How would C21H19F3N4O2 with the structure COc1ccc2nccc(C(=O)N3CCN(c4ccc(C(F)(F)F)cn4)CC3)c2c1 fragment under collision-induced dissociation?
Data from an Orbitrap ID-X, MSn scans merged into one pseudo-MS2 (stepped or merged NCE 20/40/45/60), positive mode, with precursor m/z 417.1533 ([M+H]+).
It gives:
m/z (Th),relative abundance,Annotation
117.057,100,
160.076,94,C10H10NO+
417.153,77,C21H20F3N4O2+
158.060,47,C10H8NO+
89.038,42,
88.031,31,
90.046,27,
145.052,26,
